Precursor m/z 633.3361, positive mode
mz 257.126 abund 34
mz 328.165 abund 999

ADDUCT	[2M+Na]+
FORMULA	C16H23N3O3
PRECURSOR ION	C32H46N6NaO6+
FRAGMENTS	257.126 C13H18N2NaO2+
SMILES	N1(C(=O)NCC)CCN(C(=O)C(OC)c2ccccc2)CC1
NAME	N-ethyl-4-(2-methoxy-2-phenylacetyl)piperazine-1-carboxamide
INSTRUMENT	Bruker timsTOF Pro 2
COLLISION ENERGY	stepped 20/40/60 eV
CCS	250.0
